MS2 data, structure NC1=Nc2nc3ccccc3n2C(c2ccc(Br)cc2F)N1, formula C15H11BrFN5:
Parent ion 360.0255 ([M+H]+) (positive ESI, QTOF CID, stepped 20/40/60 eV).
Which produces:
Intense [over 30%]: 159.067 [C8H7N4+] 360.026 [C15H12BrFN5+] | Moderate [5 to 30%]: 92.049 132.056 134.072 144.056 [C8H6N3+] 201.967 [C7H6BrFN+] 264.080 [C15H9FN4+] 343.001 [C15H9BrFN4+] | Faint [up to 5%]: 90.034 96.037 [C6H5F+] 117.045 [C7H5N2+] 118.053 237.069 [C14H8FN3+] 263.073 [C15H8FN4+]
